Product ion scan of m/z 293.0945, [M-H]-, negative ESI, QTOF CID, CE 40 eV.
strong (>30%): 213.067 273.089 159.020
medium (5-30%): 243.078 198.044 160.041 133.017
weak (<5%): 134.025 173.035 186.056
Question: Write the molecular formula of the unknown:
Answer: C14H15FN2O4
Question: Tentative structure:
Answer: c1c(C(=O)NC2(CF)CCOCC2)ccc2oc(=O)[nH]c12
Question: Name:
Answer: N-[4-(fluoromethyl)oxan-4-yl]-2-oxo-2,3-dihydro-1,3-benzoxazole-5-carboxamide
